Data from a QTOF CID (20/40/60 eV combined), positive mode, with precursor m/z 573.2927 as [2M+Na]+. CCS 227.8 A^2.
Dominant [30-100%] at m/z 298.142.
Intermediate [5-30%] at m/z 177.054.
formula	C16H21NO3
fragments	298.142 C16H21NNaO3+
smiles	C(=O)(NCc1cccc(C)c1)C1CCCC(C(=O)O)C1
